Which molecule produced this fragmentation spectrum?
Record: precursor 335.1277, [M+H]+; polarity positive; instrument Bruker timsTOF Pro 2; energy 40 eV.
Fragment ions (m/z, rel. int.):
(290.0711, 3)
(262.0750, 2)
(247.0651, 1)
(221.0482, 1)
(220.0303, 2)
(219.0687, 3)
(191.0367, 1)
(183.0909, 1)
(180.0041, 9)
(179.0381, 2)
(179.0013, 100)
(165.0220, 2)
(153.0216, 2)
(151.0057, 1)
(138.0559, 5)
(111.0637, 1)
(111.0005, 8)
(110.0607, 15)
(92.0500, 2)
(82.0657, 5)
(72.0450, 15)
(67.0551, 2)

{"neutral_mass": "334.1197", "formula": "C16H19ClN4O2", "smiles": "CN(C)C(=O)N1CCC(c2nc(-c3cccc(Cl)c3)no2)CC1"}
